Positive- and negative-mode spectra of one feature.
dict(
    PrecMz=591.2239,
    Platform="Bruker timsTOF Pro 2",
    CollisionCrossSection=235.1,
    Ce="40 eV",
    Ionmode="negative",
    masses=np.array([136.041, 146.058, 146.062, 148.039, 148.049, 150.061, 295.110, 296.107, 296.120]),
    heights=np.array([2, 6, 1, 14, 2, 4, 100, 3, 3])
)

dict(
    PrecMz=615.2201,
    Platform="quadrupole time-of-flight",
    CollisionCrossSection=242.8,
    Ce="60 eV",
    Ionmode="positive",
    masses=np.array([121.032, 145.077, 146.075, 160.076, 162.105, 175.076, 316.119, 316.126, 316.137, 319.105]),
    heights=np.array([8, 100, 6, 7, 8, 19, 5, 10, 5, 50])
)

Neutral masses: 296.1156 from 591.2239 as [2M-H]-; 296.1154 from 615.2201 as [2M+Na]+.
Formula	C17H16N2O3
Fragments	from the [2M+Na]+ precursor, 319.105 C17H16N2NaO3+, 160.076 C10H10NO+, 145.077 C9H9N2+
Smiles	O=C1CC(CNC(=O)c2cccc(O)c2)c2ccccc2N1
